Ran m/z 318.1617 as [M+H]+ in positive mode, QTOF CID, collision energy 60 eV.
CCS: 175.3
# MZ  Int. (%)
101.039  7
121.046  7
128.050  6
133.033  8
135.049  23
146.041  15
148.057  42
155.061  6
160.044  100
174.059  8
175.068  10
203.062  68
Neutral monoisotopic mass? 317.1540. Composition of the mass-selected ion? C17H21FN3O2+. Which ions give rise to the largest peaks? 203.062 C11H8FN2O+, 175.068 C10H8FN2+, 174.059 C10H7FN2+, 160.044 C9H5FN2+, 146.041 C9H5FN+. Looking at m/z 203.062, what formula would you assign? C11H8FN2O+. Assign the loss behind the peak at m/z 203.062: C6H13NO. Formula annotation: C17H20FN3O2. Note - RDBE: 9. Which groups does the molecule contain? amide; benzene ring; pyrazole; aryl fluoride. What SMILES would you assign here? CCC1(NC(=O)c2ccn(-c3ccc(F)cc3C)n2)CCOC1.
